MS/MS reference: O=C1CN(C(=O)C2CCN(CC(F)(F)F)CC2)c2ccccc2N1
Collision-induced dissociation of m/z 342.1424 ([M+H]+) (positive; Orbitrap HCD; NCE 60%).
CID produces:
55.0543 0.528 "C4H7+"
67.0542 0.210 "C5H7+"
69.0335 0.068 "C4H5O+"
83.0730 0.043 "C5H9N+"
93.0573 0.101 "C6H7N+"
106.0652 0.082 "C7H8N+"
107.0730 0.051 "C7H9N+"
110.0213 0.260 "C3H3F3N+"
112.0369 0.197 "C3H5F3N+"
119.0605 0.091 "C7H7N2+"
124.0369 0.058 "C4H5F3N+"
136.0559 0.050
138.0526 0.305 "C5H7F3N+"
147.0554 0.184 "C8H7N2O+"
150.0526 0.052 "C6H7F3N+"
164.0683 0.125 "C7H9F3N+"
166.0482 0.047 "C6H7F3NO+"
166.0840 1.000 "C7H11F3N+"
176.0685 0.330 "C8H9F3N+"
194.0790 0.207 "C8H11F3NO+"
